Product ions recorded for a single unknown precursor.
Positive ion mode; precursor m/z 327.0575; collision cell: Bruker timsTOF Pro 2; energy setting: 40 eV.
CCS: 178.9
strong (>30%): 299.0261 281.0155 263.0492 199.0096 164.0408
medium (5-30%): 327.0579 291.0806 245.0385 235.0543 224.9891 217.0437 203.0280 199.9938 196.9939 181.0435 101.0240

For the [M+H]+ case the neutral comes to 327.0575 - 1.0073 = 326.0502 Da.
Note: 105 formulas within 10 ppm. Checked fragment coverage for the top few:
C10H16FN2O5PS +0.2 ppm, 73%
C6H17Cl2FN6O2S +2.3 ppm, 87%
C14H15ClN2O3S +3.2 ppm, 100%
C7H14F3N2O7P +3.5 ppm, 86%
Best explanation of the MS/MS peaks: C14H15ClN2O3S (+3.2 ppm, RDBE 8).
So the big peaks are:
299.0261 C12H12ClN2O3S+, loss of ethylene (C2H4)
281.0155 C12H10ClN2O2S+, loss of ethanol (C2H6O)
263.0492 C12H11N2O3S+, loss of C2H5Cl
199.0096 C8H8ClN2S+, loss of C6H8O3
164.0408 C8H8N2S+, loss of C6H8ClO3
The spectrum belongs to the C14H15ClN2O3S compound CCOC(=O)CCC(=O)Nc1cc2sc(C)nc2cc1Cl.
